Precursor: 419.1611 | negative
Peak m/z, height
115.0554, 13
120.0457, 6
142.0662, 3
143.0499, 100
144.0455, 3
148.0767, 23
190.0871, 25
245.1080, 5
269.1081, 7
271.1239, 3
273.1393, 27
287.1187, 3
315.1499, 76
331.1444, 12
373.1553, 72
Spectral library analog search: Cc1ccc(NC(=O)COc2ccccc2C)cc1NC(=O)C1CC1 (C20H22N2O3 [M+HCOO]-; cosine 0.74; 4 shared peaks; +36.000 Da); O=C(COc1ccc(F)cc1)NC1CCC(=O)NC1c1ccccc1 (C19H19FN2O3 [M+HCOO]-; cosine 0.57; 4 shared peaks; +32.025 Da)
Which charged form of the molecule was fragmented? [M+HCOO]-
Formulas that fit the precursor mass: C23H22N2O3 (-0.4 ppm), C18H25F3N2OS (-2.9 ppm), C13H28FN2O7P (+2.9 ppm), C21H27O4P (-4.8 ppm); 45 CHNOPSFCl formulas within 5 ppm
Which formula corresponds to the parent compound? C23H22N2O3
What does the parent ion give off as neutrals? CH2O2 (formic acid from the adduct) to 373.1553
What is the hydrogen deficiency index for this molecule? 14
Propose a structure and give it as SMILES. CC(=O)N1CCCc2ccc(NC(=O)COc3ccc4ccccc4c3)cc21
MS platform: Orbitrap ID-X, MSn scans merged into one pseudo-MS2
Collision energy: stepped or merged NCE 20/30/40/60
